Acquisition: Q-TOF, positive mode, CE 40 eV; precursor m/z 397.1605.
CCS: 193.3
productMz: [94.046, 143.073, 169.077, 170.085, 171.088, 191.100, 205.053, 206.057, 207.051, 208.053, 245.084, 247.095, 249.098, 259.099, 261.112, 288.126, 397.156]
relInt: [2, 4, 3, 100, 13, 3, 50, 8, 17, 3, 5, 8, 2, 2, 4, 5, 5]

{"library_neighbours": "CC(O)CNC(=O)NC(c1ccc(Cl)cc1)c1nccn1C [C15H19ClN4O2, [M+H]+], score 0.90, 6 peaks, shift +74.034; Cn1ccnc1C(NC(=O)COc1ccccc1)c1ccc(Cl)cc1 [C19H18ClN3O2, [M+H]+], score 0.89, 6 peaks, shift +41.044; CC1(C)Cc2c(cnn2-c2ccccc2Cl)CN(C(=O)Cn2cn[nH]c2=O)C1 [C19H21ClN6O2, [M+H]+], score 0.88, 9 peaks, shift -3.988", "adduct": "[M+H]+", "candidate_formulas": "C19H23ClF2N4O (+1.0 ppm), C13H26FN6O3PS (+5.9 ppm), C16H26F6O2S (-6.4 ppm); 133 CHNOPSFCl formulas within 10 ppm", "formula": "C19H23ClF2N4O", "fragments": "288.126 C16H19ClN3+; 245.084 C14H14ClN2+; 169.077 C8H10FN2O+", "groups": "amide; tertiary amine; benzene ring; pyrazole; aryl chloride", "smiles": "CC1(C)Cc2c(cnn2-c2ccccc2Cl)CN(CC(=O)NCC(F)F)C1"}
